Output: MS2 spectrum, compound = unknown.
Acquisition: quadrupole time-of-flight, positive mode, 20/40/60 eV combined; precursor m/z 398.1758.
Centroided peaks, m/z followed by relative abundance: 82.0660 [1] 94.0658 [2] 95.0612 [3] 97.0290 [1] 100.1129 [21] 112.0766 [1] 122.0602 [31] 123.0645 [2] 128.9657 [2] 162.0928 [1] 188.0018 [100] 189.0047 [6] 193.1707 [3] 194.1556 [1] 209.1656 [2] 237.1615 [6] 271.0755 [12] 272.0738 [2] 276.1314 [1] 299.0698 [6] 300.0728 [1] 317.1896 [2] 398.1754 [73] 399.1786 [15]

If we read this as [M+H]+, the neutral should be 398.1758 - 1.0073 = 397.1685 Da.
Formula: C18H27N3O5S, +3.5 ppm, RDBE 7 (one of 98 candidates at 10 ppm).
Can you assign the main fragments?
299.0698 C12H15N2O5S+, loss of C6H13N
271.0755 C11H15N2O4S+, loss of C7H13NO
188.0018 C6H6NO4S+, loss of C12H22N2O
122.0602 C7H8NO+, loss of C11H20N2O4S
100.1129 C6H14N+, loss of C12H14N2O5S
95.0612 C5H7N2+, loss of C13H21NO5S
Product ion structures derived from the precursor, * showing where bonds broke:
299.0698 *C(=O)C1CCN(C(=O)c2cc(S(N)(=O)=O)oc2C)CC1
271.0755 *C1CCN(C(=O)c2cc(S(N)(=O)=O)oc2C)CC1
188.0018 *C(=O)c1cc(S(N)(=O)=O)oc1C
100.1129 *N1CCCC(C)C1
This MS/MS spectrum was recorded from Cc1oc(S(N)(=O)=O)cc1C(=O)N1CCC(C(=O)N2CCCC(C)C2)CC1, which has the formula C18H27N3O5S.
Stereoisomers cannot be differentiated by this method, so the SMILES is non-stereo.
